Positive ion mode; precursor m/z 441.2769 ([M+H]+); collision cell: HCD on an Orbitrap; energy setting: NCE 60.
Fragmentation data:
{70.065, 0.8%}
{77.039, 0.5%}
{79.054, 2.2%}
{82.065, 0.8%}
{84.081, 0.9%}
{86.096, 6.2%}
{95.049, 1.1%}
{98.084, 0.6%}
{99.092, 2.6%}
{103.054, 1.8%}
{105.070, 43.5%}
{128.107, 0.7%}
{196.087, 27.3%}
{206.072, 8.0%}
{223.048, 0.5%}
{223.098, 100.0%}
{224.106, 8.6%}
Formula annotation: C27H32N6
Top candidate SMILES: CCN1CCN(Cc2ccc(-c3cc4c(NC(C)c5ccccc5)ncnc4[nH]3)cc2)CC1
